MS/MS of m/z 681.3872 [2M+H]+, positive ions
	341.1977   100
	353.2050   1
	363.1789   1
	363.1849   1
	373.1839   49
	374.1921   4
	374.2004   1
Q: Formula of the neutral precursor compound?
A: C19H24N4O2
Q: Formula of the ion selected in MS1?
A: C38H49N8O4+
Q: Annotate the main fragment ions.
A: 341.1977 C19H25N4O2+
Q: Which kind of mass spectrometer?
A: Bruker timsTOF Pro 2
Q: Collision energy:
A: 20 eV
Q: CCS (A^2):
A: 252.5
